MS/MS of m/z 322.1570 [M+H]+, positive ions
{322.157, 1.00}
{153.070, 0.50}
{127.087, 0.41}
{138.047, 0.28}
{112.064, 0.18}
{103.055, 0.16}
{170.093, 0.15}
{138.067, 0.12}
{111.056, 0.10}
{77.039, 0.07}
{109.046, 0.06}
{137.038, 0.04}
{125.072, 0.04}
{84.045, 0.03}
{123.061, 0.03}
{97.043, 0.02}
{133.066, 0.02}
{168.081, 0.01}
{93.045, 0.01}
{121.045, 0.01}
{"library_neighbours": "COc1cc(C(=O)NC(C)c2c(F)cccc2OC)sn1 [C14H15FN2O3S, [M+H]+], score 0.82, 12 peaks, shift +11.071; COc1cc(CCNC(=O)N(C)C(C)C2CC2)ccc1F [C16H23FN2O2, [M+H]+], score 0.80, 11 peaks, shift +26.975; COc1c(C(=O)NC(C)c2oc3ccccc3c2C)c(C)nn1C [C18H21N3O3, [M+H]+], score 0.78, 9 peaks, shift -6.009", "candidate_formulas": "C18H24ClNO2 (+0.5 ppm), C16H20FN3O3 (+2.7 ppm), C16H23N3O2S (-4.3 ppm); 35 CHNOPSFCl formulas within 10 ppm", "formula": "C16H20FN3O3", "fragments": "138.067 C6H8N3O+; 127.087 C6H11N2O+; 112.064 C5H8N2O+; 109.046 C7H6F+; 77.039 C6H5+", "rdbe": "8", "smiles": "COc1ccc(F)cc1C(C)NC(=O)c1c(C)nn(C)c1OC", "instrument": "Bruker timsTOF Pro 2", "collision_energy": "stepped 20/40/60 eV", "ccs": "176.7"}
